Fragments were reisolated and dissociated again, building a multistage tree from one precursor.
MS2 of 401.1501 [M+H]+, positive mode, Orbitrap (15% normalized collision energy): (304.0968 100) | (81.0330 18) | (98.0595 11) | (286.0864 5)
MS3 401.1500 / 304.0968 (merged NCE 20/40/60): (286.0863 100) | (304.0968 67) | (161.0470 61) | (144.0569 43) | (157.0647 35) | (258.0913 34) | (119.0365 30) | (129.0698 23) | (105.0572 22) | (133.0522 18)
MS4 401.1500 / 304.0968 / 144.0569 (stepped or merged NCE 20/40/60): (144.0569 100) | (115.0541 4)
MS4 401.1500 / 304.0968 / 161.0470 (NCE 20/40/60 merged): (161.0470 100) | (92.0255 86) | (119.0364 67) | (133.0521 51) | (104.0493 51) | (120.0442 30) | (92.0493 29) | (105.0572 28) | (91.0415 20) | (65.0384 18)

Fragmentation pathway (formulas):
C24H21N2O4+, minus C5H7NO gives C19H14NO3+, minus C9H6NO2 gives C10H8O+
C24H21N2O4+, minus C5H7NO gives C19H14NO3+, minus C10H7O gives C9H7NO2+
- Based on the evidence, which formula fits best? C24H20N2O4
- Propose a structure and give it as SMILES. O=C(COc1ccc2ccccc2c1)Nc1ccccc1C(=O)NCc1ccco1
